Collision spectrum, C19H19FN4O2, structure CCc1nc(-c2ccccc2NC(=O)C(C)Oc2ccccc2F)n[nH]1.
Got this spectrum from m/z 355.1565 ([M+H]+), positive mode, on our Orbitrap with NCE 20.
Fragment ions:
139.055 | 19 = C8H8FO+ / 188.106 | 7 / 189.114 | 74 = C10H13N4+ / 215.129 | 100 = C12H15N4+ / 225.114 | 19 = C13H13N4+ / 232.039 | 4 / 243.124 | 6 = C13H15N4O+ / 244.132 | 4 / 355.156 | 68 = C19H20FN4O2+
